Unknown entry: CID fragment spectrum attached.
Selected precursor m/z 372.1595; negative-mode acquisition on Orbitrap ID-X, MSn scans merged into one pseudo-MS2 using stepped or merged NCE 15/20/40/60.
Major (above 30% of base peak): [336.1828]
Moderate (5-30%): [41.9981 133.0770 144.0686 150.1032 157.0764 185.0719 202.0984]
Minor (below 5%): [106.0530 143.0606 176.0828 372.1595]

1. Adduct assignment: [M+Cl]-
2. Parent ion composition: C19H23ClN5O-
3. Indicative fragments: 41.9981 = cyanate
4. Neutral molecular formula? C19H23N5O
5. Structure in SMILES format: CCc1nc2ccccc2n1CC(=O)N1CCCCC1c1ncc[nH]1
